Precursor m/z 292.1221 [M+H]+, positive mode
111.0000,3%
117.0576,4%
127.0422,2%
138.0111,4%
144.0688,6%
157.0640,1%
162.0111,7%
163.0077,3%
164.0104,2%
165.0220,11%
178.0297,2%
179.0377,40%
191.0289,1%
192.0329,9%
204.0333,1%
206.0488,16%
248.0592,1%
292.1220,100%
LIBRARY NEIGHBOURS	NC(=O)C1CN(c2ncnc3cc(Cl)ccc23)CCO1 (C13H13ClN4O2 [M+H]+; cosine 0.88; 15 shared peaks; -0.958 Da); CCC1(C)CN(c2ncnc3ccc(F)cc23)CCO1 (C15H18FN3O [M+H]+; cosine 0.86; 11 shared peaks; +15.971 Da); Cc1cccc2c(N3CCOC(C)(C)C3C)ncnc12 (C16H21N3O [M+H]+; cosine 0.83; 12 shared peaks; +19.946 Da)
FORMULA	C15H18ClN3O
PRECURSOR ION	C15H19ClN3O+
GROUPS	benzene ring; morpholine; pyrimidine; aryl chloride
SMILES	CC(C)C1CN(c2ncnc3cc(Cl)ccc23)CCO1
NAME	7-chloro-4-[2-(propan-2-yl)morpholin-4-yl]quinazoline
INSTRUMENT	Bruker timsTOF Pro 2
COLLISION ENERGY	20/40/60 eV combined
CCS	167.7
